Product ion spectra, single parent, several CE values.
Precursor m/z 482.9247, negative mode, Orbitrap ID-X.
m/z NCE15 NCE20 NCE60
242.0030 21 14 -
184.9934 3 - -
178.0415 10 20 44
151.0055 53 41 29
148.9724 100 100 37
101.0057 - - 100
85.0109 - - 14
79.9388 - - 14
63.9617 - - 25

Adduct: [M-H]-
Formula: C18H14BrClN2O3S2
Smiles: O=C(N=C1SC2CS(=O)(=O)CC2N1c1ccc(Cl)cc1)c1ccc(Br)cc1
